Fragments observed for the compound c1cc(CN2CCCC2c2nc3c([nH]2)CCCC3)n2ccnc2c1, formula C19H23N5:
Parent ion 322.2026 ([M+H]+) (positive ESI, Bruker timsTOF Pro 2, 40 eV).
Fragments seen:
mz 119.061 intensity 4 assignment C7H7N2+, mz 123.092 intensity 18 assignment C7H11N2+, mz 131.061 intensity 100 assignment C8H7N2+, mz 162.115 intensity 3 assignment C10H14N2+, mz 163.123 intensity 5 assignment C10H15N2+, mz 169.076 intensity 2 assignment C11H9N2+, mz 175.123 intensity 4 assignment C11H15N2+, mz 200.119 intensity 7 assignment C12H14N3+, mz 253.144 intensity 2
CCS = 170.3
